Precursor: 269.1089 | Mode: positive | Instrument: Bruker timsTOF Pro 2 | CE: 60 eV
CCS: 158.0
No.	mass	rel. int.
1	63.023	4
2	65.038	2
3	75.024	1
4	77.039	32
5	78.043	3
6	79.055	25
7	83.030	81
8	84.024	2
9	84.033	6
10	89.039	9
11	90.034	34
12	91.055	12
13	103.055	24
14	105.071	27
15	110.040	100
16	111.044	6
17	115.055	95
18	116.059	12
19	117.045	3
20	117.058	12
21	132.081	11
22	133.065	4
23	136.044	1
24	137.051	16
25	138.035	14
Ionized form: [M+H]+
Anyone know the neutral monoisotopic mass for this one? 268.1012
Formula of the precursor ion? C16H14FN2O+
Can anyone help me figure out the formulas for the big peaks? 110.040 C6H5FN+; 90.034 C6H4N+; 77.039 C6H5+
Annotation, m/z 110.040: C6H5FN+
Neutral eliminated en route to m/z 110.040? C10H9NO
List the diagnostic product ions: 77.039 = phenyl
State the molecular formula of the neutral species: C16H13FN2O
Total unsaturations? 11
Structural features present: alcohol; aniline nitrogen; nitrile; benzene ring; aryl fluoride
Elucidated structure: N#Cc1cc(F)ccc1NC1c2ccccc2CC1O
